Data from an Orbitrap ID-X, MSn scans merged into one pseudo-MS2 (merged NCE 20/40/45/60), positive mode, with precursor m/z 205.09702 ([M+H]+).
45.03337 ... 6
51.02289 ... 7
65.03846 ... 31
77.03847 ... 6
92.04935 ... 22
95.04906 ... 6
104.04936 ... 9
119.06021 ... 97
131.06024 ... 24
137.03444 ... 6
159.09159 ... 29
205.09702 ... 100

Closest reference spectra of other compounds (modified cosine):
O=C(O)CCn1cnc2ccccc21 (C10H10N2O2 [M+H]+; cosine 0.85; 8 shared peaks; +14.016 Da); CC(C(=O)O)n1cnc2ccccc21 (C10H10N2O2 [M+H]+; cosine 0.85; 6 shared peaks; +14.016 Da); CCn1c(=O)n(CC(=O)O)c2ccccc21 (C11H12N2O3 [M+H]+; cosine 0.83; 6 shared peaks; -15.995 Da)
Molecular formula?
C11H12N2O2
Annotated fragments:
159.09159 C10H11N2+, 131.06024 C8H7N2+, 119.06021 C7H7N2+, 77.03847 C6H5+, 51.02289 C4H3+
Neutral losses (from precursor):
CH2O2 (formic acid (or H2O + CO)) to 159.09159
Structure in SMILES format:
CC(Cn1cnc2ccccc21)C(=O)O
